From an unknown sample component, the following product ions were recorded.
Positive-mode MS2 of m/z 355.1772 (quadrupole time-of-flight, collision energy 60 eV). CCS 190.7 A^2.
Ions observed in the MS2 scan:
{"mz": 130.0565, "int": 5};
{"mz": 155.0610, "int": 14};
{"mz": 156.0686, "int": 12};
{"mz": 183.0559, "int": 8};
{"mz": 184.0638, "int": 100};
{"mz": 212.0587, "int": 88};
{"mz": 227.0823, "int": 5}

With [M+H]+ as the ion type, we get M = 355.1772 - 1.0073 = 354.1699.
Accurate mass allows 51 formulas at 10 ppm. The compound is C19H22N4O3 (+2.1 ppm, 11 rings plus double bonds).
Taking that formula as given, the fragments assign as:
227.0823 C13H11N2O2+, loss of C6H12N2O
212.0587 C12H8N2O2+, loss of C7H15N2O
184.0638 C11H8N2O+, loss of C8H15N2O2
183.0559 C11H7N2O+, loss of C8H16N2O2
156.0686 C10H8N2+, loss of C9H15N2O3
155.0610 C10H7N2+, loss of C9H16N2O3
Here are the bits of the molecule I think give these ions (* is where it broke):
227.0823 *C(=O)c1cccnc1Nc1ccccc1OC
212.0587 *Oc1ccccc1Nc1ncccc1C(*)=O
184.0638 *Oc1ccccc1Nc1ncccc1*
183.0559 *Oc1ccccc1Nc1ncccc1*
The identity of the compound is c1cccc(OC)c1Nc1ncccc1C(=O)NC1CCCCNC1=O, formula C19H22N4O3.
